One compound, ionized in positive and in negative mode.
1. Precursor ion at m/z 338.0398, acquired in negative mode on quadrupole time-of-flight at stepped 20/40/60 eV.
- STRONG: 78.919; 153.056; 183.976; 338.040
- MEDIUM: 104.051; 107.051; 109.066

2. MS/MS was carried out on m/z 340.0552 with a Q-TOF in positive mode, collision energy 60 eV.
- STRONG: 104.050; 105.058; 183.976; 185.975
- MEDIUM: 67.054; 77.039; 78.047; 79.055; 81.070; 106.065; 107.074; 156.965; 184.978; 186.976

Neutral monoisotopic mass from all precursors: 339.0471 from 338.0398 as [M-H]-; 339.0479 from 340.0552 as [M+H]+.
Molecular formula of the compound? C15H18BrNO3. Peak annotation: from the [M-H]- precursor, 183.976 C7H7BrN-, 153.056 C8H9O3-, 109.066 C7H9O-, 104.051 C7H6N-, 78.919 Br-. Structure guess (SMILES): Cc1ccc(NC(=O)CC2(C(=O)O)CCCC2)c(Br)c1.
